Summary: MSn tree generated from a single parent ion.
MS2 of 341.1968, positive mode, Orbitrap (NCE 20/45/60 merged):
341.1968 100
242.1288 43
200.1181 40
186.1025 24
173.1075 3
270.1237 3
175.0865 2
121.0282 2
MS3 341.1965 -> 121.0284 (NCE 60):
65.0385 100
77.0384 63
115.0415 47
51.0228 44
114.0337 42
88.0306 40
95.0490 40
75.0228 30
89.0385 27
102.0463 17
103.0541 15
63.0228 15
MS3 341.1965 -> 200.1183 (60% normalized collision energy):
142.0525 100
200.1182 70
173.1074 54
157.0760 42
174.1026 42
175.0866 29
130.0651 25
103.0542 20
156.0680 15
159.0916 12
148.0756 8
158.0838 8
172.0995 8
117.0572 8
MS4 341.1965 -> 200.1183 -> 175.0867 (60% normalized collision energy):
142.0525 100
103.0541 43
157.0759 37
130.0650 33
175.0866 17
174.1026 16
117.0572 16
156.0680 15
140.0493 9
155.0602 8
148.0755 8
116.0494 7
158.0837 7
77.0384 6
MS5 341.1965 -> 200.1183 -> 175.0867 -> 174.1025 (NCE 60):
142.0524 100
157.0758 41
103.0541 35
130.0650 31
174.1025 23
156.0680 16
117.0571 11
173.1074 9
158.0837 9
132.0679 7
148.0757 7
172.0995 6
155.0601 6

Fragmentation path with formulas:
C19H25N4O2+ -(C12H20N4)-> C7H5O2+
C19H25N4O2+ -(C7H11NO2)-> C12H14N3+
Selected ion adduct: [M+H]+. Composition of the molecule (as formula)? C19H24N4O2. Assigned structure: Cc1cc(C)c2ccc(N3CCOC(C(=O)N4CCCC4)C3)nc2n1.
